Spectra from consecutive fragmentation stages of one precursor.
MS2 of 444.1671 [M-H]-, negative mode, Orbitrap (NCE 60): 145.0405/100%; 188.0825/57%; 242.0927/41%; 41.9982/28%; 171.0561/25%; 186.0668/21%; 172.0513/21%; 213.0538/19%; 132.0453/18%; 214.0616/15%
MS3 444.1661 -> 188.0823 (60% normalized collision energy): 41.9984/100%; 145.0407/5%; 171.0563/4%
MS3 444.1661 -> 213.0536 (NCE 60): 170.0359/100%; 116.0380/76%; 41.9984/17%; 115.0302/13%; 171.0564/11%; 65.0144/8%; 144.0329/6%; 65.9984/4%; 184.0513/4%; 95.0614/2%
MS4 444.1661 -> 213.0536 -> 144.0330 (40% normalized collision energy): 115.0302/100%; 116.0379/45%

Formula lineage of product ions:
C24H22N5O4- -(C14H12N2O3)-> C10H10N3O-
C24H22N5O4- -(C13H15N2O2)-> C11H7N3O2- -(C3H3NO)-> C8H4N2O-
{"formula": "C24H23N5O4", "class": "Benzodiazines", "np_class": "Alkaloids; Anthranilic acid alkaloids; Quinazoline alkaloids", "smiles": "CC1NC2N(C1=O)c1ccccc1C2(O)CC1C(=O)NC(C)c2nc3ccccc3c(=O)n21", "name": "Fumiquinazoline a"}
